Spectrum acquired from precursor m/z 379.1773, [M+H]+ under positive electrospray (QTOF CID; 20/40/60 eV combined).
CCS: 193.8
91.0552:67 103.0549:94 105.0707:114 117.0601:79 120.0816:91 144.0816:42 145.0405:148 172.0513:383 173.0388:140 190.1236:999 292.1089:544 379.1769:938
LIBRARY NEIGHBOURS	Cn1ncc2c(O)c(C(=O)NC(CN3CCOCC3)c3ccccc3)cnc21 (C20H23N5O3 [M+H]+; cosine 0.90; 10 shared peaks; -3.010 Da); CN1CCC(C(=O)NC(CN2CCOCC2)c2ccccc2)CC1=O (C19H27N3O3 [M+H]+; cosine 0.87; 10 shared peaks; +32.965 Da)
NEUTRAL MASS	378.1692
FORMULA	C21H22N4O3
FRAGMENTS	292.1089 C17H14N3O2+, 190.1236 C12H16NO+, 172.0513 C9H6N3O+, 145.0405 C8H5N2O+, 120.0816 C8H10N+, 105.0707 C8H9+, 103.0549 C8H7+, 91.0552 C7H7+
DIAGNOSTIC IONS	91.0552 = benzyl/tropylium
GROUPS	amide, tertiary amine, benzene ring, morpholine
SMILES	O=C(NC(CN1CCOCC1)c1ccccc1)c1n[nH]c2ccccc2c1=O
NAME	N-[2-(morpholin-4-yl)-1-phenylethyl]-4-oxo-1,4-dihydrocinnoline-3-carboxamide
